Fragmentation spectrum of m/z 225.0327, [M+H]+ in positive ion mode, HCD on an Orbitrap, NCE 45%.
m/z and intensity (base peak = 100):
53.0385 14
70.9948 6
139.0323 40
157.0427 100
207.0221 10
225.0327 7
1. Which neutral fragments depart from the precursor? H2O (water) to 207.0221
2. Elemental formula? C9H8N2O3S
3. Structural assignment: Cc1sc2ncc(C(=O)O)c(=O)n2c1C
